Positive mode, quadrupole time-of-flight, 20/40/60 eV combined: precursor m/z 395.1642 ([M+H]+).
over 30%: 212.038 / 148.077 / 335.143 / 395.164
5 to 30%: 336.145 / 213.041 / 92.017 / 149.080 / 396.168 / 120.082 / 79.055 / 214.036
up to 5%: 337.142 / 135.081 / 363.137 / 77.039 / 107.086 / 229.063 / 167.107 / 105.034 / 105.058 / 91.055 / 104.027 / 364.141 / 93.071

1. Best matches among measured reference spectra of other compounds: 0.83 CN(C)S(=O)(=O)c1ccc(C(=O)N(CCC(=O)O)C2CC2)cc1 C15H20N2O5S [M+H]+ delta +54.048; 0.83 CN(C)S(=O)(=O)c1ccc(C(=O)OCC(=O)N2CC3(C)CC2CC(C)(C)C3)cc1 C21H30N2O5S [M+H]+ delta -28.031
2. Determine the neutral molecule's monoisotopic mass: 394.1562
3. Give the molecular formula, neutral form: C19H26N2O5S
4. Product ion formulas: 335.143 C17H23N2O3S+; 212.038 C9H10NO3S+; 148.077 C9H10NO+
5. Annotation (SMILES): COC(=O)C1CC2CCCCC2N1C(=O)c1ccc(S(=O)(=O)N(C)C)cc1
